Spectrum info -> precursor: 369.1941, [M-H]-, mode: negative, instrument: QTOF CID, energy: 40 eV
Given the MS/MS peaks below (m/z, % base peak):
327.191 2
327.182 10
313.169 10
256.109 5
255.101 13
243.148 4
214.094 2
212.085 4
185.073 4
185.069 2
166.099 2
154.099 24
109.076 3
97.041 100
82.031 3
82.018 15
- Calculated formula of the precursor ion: C20H25N4O3-
- State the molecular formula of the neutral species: C20H26N4O3
- how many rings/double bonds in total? 10
- Tentative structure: CCCCC(Nc1ccc2c(c1)CCCC(=O)N2)C(=O)Nc1cc(C)on1
